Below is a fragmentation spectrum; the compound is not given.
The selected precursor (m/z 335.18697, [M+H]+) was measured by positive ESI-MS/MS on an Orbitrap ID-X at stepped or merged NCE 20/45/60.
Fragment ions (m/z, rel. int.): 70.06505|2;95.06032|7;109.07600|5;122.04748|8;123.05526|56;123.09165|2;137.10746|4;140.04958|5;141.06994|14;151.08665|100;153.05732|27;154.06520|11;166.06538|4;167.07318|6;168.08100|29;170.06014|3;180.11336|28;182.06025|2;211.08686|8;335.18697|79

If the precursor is [M+H]+, then M = 335.18697 - 1.0073 = 334.1797 Da.
How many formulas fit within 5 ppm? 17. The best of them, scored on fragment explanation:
C20H22N4O +1.0 ppm, 100%
C10H20F2N10O +2.2 ppm, 98%
C17H23FN4O2 -2.4 ppm, 96%
C18H27N2O2P -4.0 ppm, 87%
Fragment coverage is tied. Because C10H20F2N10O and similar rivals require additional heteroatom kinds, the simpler C20H22N4O is chosen (+1.0 ppm; RDBE 12).
The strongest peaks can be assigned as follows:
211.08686 C13H11N2O+, loss of C7H12N2
180.11336 C9H14N3O+, loss of C11H9N
168.08100 C12H10N+, loss of C8H13N3O
154.06520 C11H8N+, loss of C9H15N3O
153.05732 C11H7N+, loss of C9H16N3O
151.08665 C8H11N2O+, loss of C12H12N2
141.06994 C11H9+, loss of C9H14N4O
123.05526 C6H7N2O+, loss of C14H16N2
122.04748 C6H6N2O+, loss of C14H17N2
Top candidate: 4-[1-(1-ethyl-3,5-dimethyl-1H-pyrazole-4-carbonyl)-1,2,3,6-tetrahydropyridin-4-yl]benzonitrile, C20H22N4O, SMILES c1(C)c(C(=O)N2CC=C(c3ccc(C#N)cc3)CC2)c(C)nn1CC
